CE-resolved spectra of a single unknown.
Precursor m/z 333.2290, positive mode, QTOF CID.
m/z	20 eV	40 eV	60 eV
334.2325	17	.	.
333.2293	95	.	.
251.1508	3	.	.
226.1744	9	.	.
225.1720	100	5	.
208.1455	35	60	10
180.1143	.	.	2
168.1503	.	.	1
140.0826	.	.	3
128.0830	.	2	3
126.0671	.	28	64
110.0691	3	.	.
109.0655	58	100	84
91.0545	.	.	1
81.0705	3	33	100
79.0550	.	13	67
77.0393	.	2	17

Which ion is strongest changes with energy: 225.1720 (C11H21N4O+) at the low end, 81.0705 (C6H9+) at the high end.
Q: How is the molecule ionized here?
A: [M+H]+
Q: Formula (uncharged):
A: C18H28N4O2
Q: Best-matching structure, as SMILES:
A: C1CCCC1=CC(=O)NC1CCCCC1Cc1nn(C)c(=O)n1C
